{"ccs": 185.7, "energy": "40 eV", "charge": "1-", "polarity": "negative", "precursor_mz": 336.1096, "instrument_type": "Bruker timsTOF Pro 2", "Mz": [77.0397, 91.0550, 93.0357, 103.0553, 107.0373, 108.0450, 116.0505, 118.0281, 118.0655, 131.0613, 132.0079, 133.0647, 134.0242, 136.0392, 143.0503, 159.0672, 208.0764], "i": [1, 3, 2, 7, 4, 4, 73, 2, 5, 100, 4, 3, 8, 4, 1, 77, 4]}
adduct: [M-H]-
formula: C17H15N5O3
smiles: C(=O)(Cn1nnc(-c2ccccc2C)n1)Nc1ccc2c(c1)OCO2
